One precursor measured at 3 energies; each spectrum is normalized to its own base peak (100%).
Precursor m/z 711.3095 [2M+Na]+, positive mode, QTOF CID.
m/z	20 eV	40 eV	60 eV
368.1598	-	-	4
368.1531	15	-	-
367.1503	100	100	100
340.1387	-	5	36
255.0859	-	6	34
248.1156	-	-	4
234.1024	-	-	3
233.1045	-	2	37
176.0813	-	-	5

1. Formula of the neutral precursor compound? C16H20N6O3
2. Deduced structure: CC(C)c1nc(C2CCCN2c2c(C#N)c(=O)n(C)c(=O)n2C)no1
